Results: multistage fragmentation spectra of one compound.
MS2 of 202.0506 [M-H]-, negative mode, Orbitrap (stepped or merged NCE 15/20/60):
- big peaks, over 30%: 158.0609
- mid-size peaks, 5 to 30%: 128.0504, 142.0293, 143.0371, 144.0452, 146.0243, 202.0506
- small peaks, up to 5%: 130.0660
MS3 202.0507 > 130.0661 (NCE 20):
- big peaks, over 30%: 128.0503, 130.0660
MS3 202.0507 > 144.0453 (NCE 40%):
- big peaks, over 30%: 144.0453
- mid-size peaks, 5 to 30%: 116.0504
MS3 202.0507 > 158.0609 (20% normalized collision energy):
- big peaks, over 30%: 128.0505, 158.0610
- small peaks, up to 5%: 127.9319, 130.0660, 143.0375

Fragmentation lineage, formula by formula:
C11H8NO3- -(C2O3)-> C9H8N-
C11H8NO3- -(C2H2O2)-> C9H6NO-
C11H8NO3- -(CO2)-> C10H8NO-
{"formula": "C11H9NO3", "name": "Quininic acid", "smiles": "COc1ccc2nccc(C(=O)O)c2c1", "reported_from": "Abutilon theophrasti"}
